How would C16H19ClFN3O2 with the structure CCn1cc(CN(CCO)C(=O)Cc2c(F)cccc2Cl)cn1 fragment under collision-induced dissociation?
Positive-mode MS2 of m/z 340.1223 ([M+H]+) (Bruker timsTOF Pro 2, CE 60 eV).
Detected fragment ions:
   Product m/z     I(rel) [%]     assignment
============================================
       81.0454            100
      143.0064             45       C7H5ClF+
      109.0765             39        C6H9N2+
      107.0301              3         C7H4F+
CCS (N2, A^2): 176.5
